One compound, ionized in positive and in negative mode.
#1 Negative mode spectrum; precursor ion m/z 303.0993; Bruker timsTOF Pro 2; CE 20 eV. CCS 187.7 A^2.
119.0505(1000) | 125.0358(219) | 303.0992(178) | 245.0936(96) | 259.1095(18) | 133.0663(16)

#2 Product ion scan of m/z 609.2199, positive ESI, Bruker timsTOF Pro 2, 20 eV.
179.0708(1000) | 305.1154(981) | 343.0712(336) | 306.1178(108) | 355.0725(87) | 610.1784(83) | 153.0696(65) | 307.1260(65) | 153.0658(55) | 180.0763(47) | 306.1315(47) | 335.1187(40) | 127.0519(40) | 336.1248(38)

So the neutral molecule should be 304.1066 from 303.0993 as [M-H]-; 304.1063 from 609.2199 as [2M+H]+.
Formula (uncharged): C15H16N2O5
Which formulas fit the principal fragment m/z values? from the [2M+H]+ precursor, 179.0708 C10H11O3+, 153.0658 C7H9N2O2+, 127.0519 C5H7N2O2+
Enter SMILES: Cc1ocnc1C(=O)NC(C)c1ccc(OCC(=O)O)cc1
Structure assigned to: 2-(4-{1-[(5-methyl-1,3-oxazol-4-yl)formamido]ethyl}phenoxy)acetic acid
